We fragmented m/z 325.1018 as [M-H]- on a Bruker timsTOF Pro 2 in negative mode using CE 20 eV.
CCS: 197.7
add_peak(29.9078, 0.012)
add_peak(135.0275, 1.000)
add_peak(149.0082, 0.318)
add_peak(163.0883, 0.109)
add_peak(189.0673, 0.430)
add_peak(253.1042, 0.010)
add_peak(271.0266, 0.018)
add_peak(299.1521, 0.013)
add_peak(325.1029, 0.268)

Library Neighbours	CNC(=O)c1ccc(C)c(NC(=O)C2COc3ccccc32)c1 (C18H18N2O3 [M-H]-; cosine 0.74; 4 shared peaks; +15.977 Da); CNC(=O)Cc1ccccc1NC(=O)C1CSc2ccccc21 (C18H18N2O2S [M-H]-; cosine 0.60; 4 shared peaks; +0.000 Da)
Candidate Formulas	C18H18N2O2S (+0.5 ppm), C9H18F4N2O6 (-3.1 ppm), C15H16F2N2O4 (+3.9 ppm), C11H21ClFN4O2P (+4.9 ppm), C9H17F2N6O3P (+7.0 ppm); 64 CHNOPSFCl formulas within 10 ppm
Formula	C18H18N2O2S
Fragments	189.0673 C10H9N2O2-; 149.0082 C8H5OS-; 135.0275 C8H7S-
Groups	amide, thioether, benzene ring
Smiles	CCC(=O)Nc1ccc(NC(=O)C2CSc3ccccc32)cc1
